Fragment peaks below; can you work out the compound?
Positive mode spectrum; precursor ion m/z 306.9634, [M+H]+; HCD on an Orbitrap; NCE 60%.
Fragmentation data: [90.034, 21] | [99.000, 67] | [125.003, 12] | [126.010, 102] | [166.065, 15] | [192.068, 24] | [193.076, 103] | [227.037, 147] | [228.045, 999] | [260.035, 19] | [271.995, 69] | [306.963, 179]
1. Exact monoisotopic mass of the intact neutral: 305.9559
2. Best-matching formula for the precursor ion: C13H9BrClN2+
3. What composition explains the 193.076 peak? C13H9N2+
4. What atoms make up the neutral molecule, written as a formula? C13H8BrClN2
5. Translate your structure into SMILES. Clc1ccc2nc(-c3cccc(Br)c3)[nH]c2c1
